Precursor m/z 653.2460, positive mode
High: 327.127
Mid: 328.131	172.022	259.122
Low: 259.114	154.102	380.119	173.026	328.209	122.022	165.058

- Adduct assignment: [2M+H]+
- Which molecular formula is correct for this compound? C14H16F2N4O3
- Structure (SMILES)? CN1C(=O)NC2CN(C(=O)c3ccc(OC(F)F)nc3)CCC21
- Instrument: Bruker timsTOF Pro 2
- CE: 40 eV
- CCS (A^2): 246.3
